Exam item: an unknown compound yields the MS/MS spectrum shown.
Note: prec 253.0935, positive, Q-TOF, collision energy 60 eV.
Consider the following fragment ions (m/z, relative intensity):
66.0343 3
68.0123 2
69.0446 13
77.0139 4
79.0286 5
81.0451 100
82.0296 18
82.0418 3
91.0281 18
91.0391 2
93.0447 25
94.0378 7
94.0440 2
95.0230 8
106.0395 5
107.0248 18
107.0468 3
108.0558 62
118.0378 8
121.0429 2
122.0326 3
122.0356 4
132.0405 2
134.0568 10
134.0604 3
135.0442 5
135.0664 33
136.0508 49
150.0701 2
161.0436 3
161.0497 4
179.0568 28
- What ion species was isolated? [M+H]+
- Deduce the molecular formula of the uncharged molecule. C10H12N4O4
- In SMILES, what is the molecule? COC(=O)CCc1nc2c([nH]1)c(=O)[nH]c(=O)n2C
- Compound: methyl 3-(3-methyl-2,6-dioxo-2,3,6,7-tetrahydro-1H-purin-8-yl)propanoate
